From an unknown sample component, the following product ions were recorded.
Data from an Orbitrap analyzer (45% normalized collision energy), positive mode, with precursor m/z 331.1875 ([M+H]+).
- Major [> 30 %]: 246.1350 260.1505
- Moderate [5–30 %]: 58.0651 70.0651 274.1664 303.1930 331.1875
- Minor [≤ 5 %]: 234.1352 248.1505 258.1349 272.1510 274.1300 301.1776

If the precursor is [M+H]+, then M = 331.1875 - 1.0073 = 330.1802 Da.
At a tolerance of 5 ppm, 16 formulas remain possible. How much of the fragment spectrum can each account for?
C16H22N6O2 -0.6 ppm, 100%
C16H30N2OS2 +0.8 ppm, 100%
C8H24ClFN10O -1.5 ppm, 99%
C11H23ClN10 +2.0 ppm, 95%
C11H22F4N6O +3.3 ppm, 99%
Equal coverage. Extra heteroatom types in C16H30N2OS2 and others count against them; C16H22N6O2 stands (-0.6 ppm, RDBE 9).
My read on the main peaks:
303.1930 C15H23N6O+, loss of carbon monoxide (CO)
274.1664 C14H20N5O+, loss of C2H3NO
260.1505 C13H18N5O+, loss of C3H5NO
258.1349 C13H16N5O+, loss of C3H7NO
246.1350 C12H16N5O+, loss of C4H7NO
70.0651 C4H8N+, loss of C12H15N5O2; pyrrolinium (proline/pyrrolidine immonium)
58.0651 C3H8N+, loss of C13H15N5O2
Answer: C16H22N6O2, CN1CCN(c2cc(N3CCC4(CNC(=O)C4)C3)ncn2)CC1=O
